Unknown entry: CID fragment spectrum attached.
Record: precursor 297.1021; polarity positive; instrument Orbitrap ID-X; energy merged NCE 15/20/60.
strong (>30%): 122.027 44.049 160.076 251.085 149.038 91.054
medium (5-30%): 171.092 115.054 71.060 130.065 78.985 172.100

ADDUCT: [M+H]+
FORMULA: C12H16N4O3S
SMILES: CS(=O)(=O)NCCn1cc(C(O)c2ccccc2)nn1
